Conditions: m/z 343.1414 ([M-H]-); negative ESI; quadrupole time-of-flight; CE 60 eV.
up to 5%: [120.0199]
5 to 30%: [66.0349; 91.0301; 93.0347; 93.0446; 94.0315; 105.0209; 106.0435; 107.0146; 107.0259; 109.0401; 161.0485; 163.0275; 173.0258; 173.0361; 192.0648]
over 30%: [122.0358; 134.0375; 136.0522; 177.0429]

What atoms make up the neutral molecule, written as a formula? C17H20N4O4
Proposed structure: COc1ccc(C(=O)N2CCN(c3cc(O)ncn3)CC2)cc1OC
